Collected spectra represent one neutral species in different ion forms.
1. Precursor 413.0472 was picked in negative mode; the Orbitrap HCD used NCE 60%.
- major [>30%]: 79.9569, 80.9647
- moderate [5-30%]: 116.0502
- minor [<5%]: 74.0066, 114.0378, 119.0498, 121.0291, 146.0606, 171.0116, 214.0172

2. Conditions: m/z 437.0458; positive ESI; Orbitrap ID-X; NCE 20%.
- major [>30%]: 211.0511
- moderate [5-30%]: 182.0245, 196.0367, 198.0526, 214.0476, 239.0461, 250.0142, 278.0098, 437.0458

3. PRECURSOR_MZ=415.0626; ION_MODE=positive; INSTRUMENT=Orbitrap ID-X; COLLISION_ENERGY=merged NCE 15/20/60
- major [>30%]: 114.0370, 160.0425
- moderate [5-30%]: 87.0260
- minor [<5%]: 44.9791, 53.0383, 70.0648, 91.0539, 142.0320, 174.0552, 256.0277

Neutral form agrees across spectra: 414.0545 from 413.0472 as [M-H]-, 414.0566 from 437.0458 as [M+Na]+, 414.0553 from 415.0626 as [M+H]+.
Elemental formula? C16H18N2O7S2
Fragmentation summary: from the [M+Na]+ precursor, 278.0098 C10H9NNaO5S+; 239.0461 C8H12N2NaO3S+; 211.0511 C7H12N2NaO2S+; 196.0367 C10H7NNaO2+; 182.0245 C6H9NNaO2S+
Likely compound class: Amino acids, peptides, and analogues
Identity: Sulbenicillin
Any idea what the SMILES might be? CC1(C)SC2C(NC(=O)C(c3ccccc3)S(=O)(=O)O)C(=O)N2C1C(=O)O
